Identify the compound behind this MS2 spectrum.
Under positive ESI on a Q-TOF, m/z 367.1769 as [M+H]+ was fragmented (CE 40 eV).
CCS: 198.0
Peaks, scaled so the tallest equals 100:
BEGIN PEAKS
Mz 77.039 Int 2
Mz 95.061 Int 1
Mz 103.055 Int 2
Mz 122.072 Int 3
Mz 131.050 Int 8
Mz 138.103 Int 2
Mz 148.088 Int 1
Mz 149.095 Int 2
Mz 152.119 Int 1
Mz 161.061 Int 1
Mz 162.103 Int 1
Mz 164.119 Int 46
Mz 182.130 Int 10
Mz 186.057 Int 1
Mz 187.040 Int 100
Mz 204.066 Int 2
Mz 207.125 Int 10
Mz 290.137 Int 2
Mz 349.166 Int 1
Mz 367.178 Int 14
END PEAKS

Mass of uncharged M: 366.1692
Which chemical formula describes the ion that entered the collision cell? C20H23N4O3+
Note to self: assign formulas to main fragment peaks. 207.125 C10H15N4O+, 187.040 C11H7O3+, 164.119 C9H14N3+
Determine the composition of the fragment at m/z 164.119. C9H14N3+
Which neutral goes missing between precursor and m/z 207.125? C10H8O2
What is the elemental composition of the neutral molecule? C20H22N4O3
RDB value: 12
Moieties: amide, benzene ring, furan
Assigned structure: CC(C)c1nc2n(n1)CC(NC(=O)c1ccc(Oc3ccccc3)o1)CC2
Name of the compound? 5-phenoxy-N-[2-(propan-2-yl)-5H,6H,7H,8H-[1,2,4]triazolo[1,5-a]pyridin-6-yl]furan-2-carboxamide
